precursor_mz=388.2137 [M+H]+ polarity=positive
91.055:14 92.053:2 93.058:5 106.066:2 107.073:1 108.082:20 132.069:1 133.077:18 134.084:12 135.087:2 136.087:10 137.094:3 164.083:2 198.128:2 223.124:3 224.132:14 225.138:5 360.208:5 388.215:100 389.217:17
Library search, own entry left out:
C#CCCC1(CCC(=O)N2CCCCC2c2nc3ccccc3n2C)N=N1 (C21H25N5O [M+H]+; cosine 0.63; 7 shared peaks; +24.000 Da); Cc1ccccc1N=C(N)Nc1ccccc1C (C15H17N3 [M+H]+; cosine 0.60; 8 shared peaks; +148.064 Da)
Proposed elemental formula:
C23H25N5O
Please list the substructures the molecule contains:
amide, aniline nitrogen, benzene ring
Deduced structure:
Cn1nnc2c1CC(C(=O)N1CCN(Cc3ccccc3)c3ccccc31)CC2
Instrument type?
Bruker timsTOF Pro 2
Collision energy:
20/40/60 eV combined
Collision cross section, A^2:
189.8
